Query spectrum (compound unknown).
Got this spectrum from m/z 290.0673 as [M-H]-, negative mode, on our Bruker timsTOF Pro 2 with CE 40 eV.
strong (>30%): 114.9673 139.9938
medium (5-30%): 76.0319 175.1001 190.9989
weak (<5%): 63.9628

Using [M-H]-, the arithmetic 290.0673 + 1.0073 gives 291.0746 Da for M.
Taking C12H15F2NO3S from the 41 candidates at 10 ppm (+1.7 ppm error, RDBE 5).
Fragment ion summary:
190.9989 C7H5F2O2S-, loss of C5H9NO
175.1001 C11H13NO-, loss of CHF2O2S
139.9938 C6H4O2S-, loss of C6H10F2NO
114.9673 CHF2O2S-, loss of C11H13NO
76.0319 C6H4-, loss of C6H10F2NO3S
This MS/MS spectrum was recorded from CC(C)(C)NC(=O)c1ccc(S(=O)(=O)C(F)F)cc1, which has the formula C12H15F2NO3S.
